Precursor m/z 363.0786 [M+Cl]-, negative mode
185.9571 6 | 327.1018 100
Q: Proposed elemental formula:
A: C17H17ClN4O
Q: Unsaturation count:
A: 11
Q: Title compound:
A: N-[2-(3-Chlorophenyl)-2-methoxypropyl]pyrido[3,4-d]pyrimidin-4-amine
Q: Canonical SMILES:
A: COC(C)(CNc1ncnc2cnccc12)c1cccc(Cl)c1
Q: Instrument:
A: Orbitrap ID-X
Q: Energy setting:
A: NCE 15
